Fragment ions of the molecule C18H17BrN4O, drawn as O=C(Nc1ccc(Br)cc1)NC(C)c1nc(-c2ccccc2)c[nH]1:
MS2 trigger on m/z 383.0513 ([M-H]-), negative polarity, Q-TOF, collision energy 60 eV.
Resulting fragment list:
186.104[82],170.071[6],169.078[100],143.062[31],116.050[15],78.918[5]
